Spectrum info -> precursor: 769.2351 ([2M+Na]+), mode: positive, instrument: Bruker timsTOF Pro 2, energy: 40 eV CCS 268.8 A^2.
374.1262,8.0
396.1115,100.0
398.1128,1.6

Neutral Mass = 373.1227
Formula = C22H16FN3O2
Fragments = 396.1115 C22H16FN3NaO2+
